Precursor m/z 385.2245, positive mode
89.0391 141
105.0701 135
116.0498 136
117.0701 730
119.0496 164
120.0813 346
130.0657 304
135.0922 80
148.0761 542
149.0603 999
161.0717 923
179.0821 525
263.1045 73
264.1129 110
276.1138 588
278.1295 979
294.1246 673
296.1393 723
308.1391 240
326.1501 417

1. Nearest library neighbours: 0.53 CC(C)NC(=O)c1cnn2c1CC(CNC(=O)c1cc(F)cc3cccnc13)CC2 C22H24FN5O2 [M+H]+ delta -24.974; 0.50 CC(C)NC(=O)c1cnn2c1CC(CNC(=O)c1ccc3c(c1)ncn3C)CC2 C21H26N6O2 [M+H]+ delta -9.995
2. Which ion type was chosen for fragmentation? [M+H]+
3. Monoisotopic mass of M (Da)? 384.2161
4. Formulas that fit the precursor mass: C21H28N4O3 (+2.8 ppm), C19H25FN8 (-3.6 ppm), C18H32ClF3N2O (+4.4 ppm), C17H32F3N2O2P (+4.9 ppm), C14H33FN6OS2 (+8.1 ppm); 56 CHNOPSFCl formulas within 10 ppm
5. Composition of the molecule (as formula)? C21H28N4O3
6. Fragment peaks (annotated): 296.1393 C17H18N3O2+, 294.1246 C17H16N3O2+, 278.1295 C17H16N3O+, 161.0717 C9H9N2O+, 149.0603 C9H9O2+
7. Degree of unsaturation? 10
8. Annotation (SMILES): C(=O)(NC(C)C)c1cnn2c1CC(CNC(=O)c1ccc(COC)cc1)CC2
9. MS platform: Bruker timsTOF Pro 2
10. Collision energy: 40 eV
11. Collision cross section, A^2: 197.9
